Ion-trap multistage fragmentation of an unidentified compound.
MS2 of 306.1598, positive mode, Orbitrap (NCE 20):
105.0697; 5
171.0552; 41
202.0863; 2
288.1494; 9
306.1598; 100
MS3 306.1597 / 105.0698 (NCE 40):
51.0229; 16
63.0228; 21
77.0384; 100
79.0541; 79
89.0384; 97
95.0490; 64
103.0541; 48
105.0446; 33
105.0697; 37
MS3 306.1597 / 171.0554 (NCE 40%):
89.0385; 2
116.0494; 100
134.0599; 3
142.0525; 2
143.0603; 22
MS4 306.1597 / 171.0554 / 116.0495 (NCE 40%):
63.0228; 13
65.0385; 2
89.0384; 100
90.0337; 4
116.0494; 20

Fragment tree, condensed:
C19H20N3O+, minus C11H11N3O gives C8H9+
C19H20N3O+, minus C9H13N gives C10H7N2O+, minus C2HNO gives C8H6N+
1. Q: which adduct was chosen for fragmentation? [M+H]+
2. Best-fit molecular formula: C19H19N3O
3. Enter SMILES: Cc1cc(C)c(NC(=O)c2cc3ccccc3nc2N)c(C)c1
